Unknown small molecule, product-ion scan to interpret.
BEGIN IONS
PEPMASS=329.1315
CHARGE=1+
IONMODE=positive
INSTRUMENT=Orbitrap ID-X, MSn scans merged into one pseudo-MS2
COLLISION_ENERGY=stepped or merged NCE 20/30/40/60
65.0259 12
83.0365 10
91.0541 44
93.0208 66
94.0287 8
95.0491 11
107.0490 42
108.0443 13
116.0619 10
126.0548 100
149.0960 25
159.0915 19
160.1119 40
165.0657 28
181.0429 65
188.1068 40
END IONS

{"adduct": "[M+H]+", "precursor_ion": "C18H21N2O2S+", "fragments": "181.0429 C8H9N2OS+, 149.0960 C10H13O+, 107.0490 C7H7O+, 93.0208 C5H3NO+, 91.0541 C7H7+", "diagnostic_ions": "107.0490 = hydroxybenzyl, 91.0541 = benzyl/tropylium", "formula": "C18H20N2O2S", "class": "Benzenoids / Tetralins", "smiles": "COc1cccc(N(C)C(=S)Oc2ccc3c(c2)CCCC3)n1", "name": "Liranaftate"}
